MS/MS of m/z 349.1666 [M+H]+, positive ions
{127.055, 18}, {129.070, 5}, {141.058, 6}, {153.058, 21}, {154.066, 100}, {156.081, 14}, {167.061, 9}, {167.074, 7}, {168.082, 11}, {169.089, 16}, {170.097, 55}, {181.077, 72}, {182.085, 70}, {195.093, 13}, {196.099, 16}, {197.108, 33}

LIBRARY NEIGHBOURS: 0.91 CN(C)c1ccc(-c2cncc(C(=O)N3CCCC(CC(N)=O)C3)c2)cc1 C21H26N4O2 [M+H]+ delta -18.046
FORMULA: C20H20N4O2
NAME: 5-[4-(dimethylamino)phenyl]-N-[(6-oxo-1,6-dihydropyridin-2-yl)methyl]pyridine-3-carboxamide
SMILES: CN(C)c1ccc(-c2cncc(C(=O)NCc3cccc(=O)[nH]3)c2)cc1
INSTRUMENT: Bruker timsTOF Pro 2
COLLISION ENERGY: 60 eV
CCS: 193.2
